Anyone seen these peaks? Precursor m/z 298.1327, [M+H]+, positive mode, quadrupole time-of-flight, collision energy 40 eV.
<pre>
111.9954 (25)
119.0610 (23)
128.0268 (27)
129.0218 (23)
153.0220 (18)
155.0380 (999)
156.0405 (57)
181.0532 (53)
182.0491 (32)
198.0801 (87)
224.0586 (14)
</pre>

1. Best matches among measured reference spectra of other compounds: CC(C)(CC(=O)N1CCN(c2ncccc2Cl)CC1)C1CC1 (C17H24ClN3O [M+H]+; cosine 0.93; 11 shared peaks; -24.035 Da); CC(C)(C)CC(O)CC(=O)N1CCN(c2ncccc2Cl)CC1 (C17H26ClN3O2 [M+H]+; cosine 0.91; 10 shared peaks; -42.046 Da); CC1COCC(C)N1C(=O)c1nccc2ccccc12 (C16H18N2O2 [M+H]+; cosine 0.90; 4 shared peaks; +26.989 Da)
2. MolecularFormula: C14H20ClN3O2
3. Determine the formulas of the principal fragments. 198.0801 C9H13ClN3+, 182.0491 C8H9ClN3+, 181.0532 C9H10ClN2+, 155.0380 C7H8ClN2+
4. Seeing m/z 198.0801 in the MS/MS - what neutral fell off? C5H8O2
5. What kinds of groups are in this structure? amide, alcohol, pyridine, piperazine, aryl chloride
6. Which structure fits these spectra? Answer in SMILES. CC(C)C(O)C(=O)N1CCN(c2ncccc2Cl)CC1
